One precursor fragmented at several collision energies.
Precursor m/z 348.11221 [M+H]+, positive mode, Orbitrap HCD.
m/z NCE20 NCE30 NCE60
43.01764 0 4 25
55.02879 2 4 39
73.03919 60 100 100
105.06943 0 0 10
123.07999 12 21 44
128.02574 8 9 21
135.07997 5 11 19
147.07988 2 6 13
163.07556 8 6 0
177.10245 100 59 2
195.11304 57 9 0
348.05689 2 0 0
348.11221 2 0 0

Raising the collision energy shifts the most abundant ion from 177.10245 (C10H13N2O+) to 73.03919 (C2H5N2O+).
fragments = 195.11304 C10H15N2O2+, 177.10245 C10H13N2O+, 147.07988 C10H11O+, 135.07997 C9H11O+, 128.02574 C6H7ClN+, 123.07999 C8H11O+, 105.06943 C8H9+, 73.03919 C2H5N2O+
formula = C17H18ClN3O3
smiles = Cc1cccc(OCC(=O)NNC(=O)Nc2cccc(Cl)c2)c1C
